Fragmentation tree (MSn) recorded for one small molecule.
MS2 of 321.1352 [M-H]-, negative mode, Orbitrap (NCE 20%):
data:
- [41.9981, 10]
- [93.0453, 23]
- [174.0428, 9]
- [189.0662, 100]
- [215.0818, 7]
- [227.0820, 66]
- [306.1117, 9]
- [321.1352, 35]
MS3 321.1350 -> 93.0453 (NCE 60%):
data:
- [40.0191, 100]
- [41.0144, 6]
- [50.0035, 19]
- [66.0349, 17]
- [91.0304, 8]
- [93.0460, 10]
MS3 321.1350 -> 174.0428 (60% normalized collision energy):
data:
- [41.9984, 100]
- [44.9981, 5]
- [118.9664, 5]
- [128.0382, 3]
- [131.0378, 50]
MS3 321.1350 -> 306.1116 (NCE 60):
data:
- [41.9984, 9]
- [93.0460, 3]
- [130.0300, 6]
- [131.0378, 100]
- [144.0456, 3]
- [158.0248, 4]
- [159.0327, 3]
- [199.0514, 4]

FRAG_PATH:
C18H17N4O2- -(C13H12N2O2)-> C5H5N2-
C18H17N4O2- -(C9H11N2)-> C9H6N2O2-
C18H17N4O2- -(CH3)-> C17H14N4O2-
- Based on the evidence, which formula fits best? C18H18N4O2
- Best-matching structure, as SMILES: COc1ccc2cc(C(=O)NC3CN(c4ccccn4)C3)[nH]c2c1
